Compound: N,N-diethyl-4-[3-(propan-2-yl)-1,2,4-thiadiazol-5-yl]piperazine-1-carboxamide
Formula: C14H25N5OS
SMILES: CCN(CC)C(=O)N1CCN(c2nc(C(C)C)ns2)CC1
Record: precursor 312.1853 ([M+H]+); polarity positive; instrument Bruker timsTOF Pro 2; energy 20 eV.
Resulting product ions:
Masse 72.045 Int. 50 C3H6NO+
Masse 100.076 Int. 1000 C5H10NO+
Masse 239.097 Int. 65 C10H15N4OS+
Masse 312.186 Int. 419 C14H26N5OS+
Collision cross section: 169.5
